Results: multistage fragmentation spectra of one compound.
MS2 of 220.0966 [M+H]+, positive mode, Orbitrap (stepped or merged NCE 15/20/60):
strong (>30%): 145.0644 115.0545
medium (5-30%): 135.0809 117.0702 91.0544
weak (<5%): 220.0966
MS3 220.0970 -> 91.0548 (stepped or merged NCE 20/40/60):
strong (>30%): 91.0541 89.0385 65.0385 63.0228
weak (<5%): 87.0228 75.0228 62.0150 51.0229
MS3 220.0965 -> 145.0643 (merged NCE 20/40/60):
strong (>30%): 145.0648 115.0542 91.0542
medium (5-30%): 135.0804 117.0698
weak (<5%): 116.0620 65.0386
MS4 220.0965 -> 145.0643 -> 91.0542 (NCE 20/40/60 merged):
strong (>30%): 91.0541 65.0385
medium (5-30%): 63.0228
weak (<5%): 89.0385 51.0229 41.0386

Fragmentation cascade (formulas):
C12H14NO3+ -(C5H7NO3)-> C7H7+
C12H14NO3+ -(C2H5NO2)-> C10H9O+ -(C3H2O)-> C7H7+
Based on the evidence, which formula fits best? C12H13NO3
Structure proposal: O=C(O)CNC(=O)c1ccc2c(c1)CCC2
Name: 2-(2,3-dihydro-1H-inden-5-ylformamido)acetic acid
